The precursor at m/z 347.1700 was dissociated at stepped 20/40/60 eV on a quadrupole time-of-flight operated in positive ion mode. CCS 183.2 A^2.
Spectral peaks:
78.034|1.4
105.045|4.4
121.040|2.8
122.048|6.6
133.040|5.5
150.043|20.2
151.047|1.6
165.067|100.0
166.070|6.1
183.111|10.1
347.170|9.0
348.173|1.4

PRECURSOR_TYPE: [M+H]+
Assign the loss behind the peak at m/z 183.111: C8H8N2O2
Based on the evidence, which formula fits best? C15H21F3N4O2
Please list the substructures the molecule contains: methoxy; tertiary amine; urea; pyridine; piperazine; trifluoromethyl
Putative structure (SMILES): COc1ccc(NC(=O)N2CCN(C(C)C(F)(F)F)CC2)c(C)n1
